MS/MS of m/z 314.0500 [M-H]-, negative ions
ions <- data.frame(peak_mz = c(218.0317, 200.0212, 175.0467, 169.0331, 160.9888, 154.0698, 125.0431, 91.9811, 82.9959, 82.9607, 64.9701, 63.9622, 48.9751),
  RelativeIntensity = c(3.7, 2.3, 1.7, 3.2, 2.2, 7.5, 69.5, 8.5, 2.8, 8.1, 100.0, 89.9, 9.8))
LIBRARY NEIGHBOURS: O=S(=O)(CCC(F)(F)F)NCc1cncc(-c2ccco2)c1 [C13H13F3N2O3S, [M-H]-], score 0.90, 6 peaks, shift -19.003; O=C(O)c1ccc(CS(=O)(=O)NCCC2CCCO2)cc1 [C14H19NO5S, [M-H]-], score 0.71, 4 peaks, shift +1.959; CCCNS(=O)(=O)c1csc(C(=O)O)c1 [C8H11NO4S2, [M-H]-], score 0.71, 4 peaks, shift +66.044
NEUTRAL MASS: 315.0575
FORMULA: C11H16F3NO2S2
FRAGMENTS: 125.0431 C7H9S-, 91.9811 CH2NO2S-, 64.9701 HO2S-, 63.9622 O2S-, 48.9751 HOS-
SMILES: CC(C)(CNS(=O)(=O)CCC(F)(F)F)c1ccsc1
INSTRUMENT: Orbitrap ID-X
COLLISION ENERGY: NCE 60%
